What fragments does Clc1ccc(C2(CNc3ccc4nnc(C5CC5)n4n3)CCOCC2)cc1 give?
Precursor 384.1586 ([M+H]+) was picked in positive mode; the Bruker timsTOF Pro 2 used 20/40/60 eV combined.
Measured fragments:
82.053 3
125.016 5 C7H6Cl+
133.052 3 C6H5N4+
145.051 3 C7H5N4+
159.067 5 C8H7N4+
160.075 6 C10H10NO+
161.083 89 C8H9N4+
176.094 6 C8H10N5+
188.093 2 C9H10N5+
189.102 19
384.160 100 C20H23ClN5O+
